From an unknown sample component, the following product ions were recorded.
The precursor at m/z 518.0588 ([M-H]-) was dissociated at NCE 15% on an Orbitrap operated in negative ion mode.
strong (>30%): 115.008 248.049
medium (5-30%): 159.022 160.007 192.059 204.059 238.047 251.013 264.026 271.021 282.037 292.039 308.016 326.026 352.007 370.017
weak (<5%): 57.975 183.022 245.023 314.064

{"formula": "C16H21N7O7S3", "smiles": "COC1(NC(=O)CSCC(N)C(=O)O)C(=O)N2C(C(=O)O)=C(CSc3nnnn3C)CSC21", "name": "Cefminox"}
